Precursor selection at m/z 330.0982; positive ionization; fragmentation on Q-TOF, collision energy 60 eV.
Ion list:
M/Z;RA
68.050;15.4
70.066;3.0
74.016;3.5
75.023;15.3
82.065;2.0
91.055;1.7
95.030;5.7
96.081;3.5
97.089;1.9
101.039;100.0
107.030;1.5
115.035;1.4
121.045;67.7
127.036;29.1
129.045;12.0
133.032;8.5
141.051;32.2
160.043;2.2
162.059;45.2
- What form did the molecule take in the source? [M+H]+
- Theoretical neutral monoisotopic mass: 329.0897
- Elemental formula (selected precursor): C15H18F2NO3S+
- How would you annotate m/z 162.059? C6H12NO2S+
- Determine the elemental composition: C15H17F2NO3S
- Rings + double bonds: 7
- Functional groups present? amide, benzene ring, pyrrolidine, aryl fluoride
- Any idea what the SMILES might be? O=C(CCc1cc(F)ccc1F)N1CC2CCS(=O)(=O)C2C1
